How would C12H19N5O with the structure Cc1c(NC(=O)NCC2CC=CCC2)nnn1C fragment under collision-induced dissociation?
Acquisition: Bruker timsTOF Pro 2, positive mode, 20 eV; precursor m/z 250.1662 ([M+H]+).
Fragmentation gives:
85.077,49 95.086,16 111.056,17 112.113,18 113.083,15 139.062,92 156.089,9 250.167,100
Ion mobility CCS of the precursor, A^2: 162.5
